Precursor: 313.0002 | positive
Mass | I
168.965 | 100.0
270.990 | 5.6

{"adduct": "[M+H]+", "formula": "C12H13BrN2OS", "fragments": "270.990 C10H12BrN2S+, 168.965 C7H6Br+", "smiles": "CC(=O)N1CCN=C1SCc1ccc(Br)cc1", "instrument": "Orbitrap ID-X", "collision_energy": "NCE 30%"}
